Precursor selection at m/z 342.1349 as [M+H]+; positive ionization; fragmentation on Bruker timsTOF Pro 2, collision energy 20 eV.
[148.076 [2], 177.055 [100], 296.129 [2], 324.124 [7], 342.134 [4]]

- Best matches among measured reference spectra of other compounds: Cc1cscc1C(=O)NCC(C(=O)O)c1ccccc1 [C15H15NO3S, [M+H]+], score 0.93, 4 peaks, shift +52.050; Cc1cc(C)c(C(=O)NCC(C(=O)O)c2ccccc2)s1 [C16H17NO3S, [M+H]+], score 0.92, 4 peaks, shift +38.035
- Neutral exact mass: 341.1263
- Candidate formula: C19H19NO5
- MS2 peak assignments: 324.124 C19H18NO4+; 177.055 C10H9O3+
- Candidate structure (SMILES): O=C(NCC(C(=O)O)c1ccccc1)c1ccc2c(c1)OCCCO2
- Compound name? 3-[(3,4-dihydro-2H-1,5-benzodioxepin-7-yl)formamido]-2-phenylpropanoic acid
